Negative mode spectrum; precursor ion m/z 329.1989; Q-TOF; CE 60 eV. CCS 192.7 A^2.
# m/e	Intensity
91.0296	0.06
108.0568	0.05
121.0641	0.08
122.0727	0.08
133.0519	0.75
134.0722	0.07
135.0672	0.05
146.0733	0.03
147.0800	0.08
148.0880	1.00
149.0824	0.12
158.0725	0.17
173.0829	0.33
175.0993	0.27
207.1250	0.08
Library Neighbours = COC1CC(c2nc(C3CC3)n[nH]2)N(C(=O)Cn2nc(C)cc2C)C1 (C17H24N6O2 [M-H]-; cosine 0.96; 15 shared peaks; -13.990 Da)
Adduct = [M-H]-
Formula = C18H26N4O2
Fragments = 173.0829 C9H9N4-, 148.0880 C8H10N3-, 133.0519 C6H5N4-
Smiles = COC1CC(c2nc(C3CC3)n[nH]2)N(C(=O)C=C2CCCCC2)C1
